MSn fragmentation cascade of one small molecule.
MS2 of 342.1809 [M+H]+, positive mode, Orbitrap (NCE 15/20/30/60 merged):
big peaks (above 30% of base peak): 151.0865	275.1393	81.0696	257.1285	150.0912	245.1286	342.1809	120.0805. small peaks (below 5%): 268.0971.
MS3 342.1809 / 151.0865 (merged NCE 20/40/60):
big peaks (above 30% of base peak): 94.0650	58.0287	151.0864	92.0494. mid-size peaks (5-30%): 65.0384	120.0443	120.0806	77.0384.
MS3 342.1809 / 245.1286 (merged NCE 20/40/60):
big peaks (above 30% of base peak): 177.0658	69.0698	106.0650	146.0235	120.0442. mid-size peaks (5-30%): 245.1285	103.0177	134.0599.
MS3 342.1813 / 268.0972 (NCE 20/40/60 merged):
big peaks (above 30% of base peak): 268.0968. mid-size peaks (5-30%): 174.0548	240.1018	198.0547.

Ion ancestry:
C19H24N3O3+, minus C11H13NO2 gives C8H11N2O+
C19H24N3O3+, minus C5H7NO gives C14H17N2O2+
C19H24N3O3+, minus C3H10N2 gives C16H14NO3+
{"formula": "C19H23N3O3", "smiles": "C1(CC(=O)Nc2cccc(C(=O)NC)c2)(n2cccc2)CCOCC1"}
